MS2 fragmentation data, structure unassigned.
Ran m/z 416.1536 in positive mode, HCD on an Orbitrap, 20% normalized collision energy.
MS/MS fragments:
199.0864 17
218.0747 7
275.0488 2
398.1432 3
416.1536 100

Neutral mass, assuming [M+H]+: 416.1536 - 1.0073 = 415.1463 Da.
5 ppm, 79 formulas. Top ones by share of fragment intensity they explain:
C22H23ClFN3O2 +0.1 ppm, 93%
C15H25N7O3S2 +0.7 ppm, 93%
C23H21N5OS -0.9 ppm, 93%
C17H20F3N5O4 -1.0 ppm, 93%
C20H19F2N5O3 +1.8 ppm, 93%
No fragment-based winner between C23H21N5OS and C15H25N7O3S2; C23H21N5OS is assigned (-0.9 ppm, RDBE 16).
Annotated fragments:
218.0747 C11H12N3S+, loss of C12H10N2O
199.0864 C12H11N2O+, loss of C11H11N3S
Assigned: 2-{4-[5-(4-METHYL-1,3-THIAZOL-2-YL)PYRIDIN-2-YL]PIPERAZINE-1-CARBONYL}QUINOLINE / C23H21N5OS / c1(-c2ccc(N3CCN(C(=O)c4ccc5ccccc5n4)CC3)nc2)nc(C)cs1
